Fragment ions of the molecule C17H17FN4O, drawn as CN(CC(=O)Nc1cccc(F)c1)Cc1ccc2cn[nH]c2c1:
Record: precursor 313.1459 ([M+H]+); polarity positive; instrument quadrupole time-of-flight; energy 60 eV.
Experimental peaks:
strong (>30%): 131.0607 77.0391
medium (5-30%): 104.0504 103.0546 102.0468
weak (<5%): 105.0478 78.0345
